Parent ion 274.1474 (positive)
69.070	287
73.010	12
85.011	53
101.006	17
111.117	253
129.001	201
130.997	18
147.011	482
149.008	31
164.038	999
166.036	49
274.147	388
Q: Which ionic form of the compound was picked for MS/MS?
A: [M+H]+
Q: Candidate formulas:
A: C11H17F2N5O (0.0 ppm), C13H23NO3S (+0.9 ppm), C11H20FN5S (-8.1 ppm), C13H20FNO4 (+9.1 ppm); 11 CHNOPSFCl formulas within 10 ppm
Q: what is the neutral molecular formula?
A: C13H23NO3S
Q: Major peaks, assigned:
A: 164.038 C5H10NO3S+; 147.011 C5H7O3S+; 129.001 C5H5O2S+; 111.117 C8H15+; 69.070 C5H9+
Q: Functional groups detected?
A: amide, sulfone, long alkyl chain
Q: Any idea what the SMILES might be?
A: O=C(NC1CCCCCCC1)C1CCS(=O)(=O)C1
Q: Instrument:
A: Bruker timsTOF Pro 2
Q: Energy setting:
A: 20/40/60 eV combined
Q: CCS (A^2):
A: 167.5
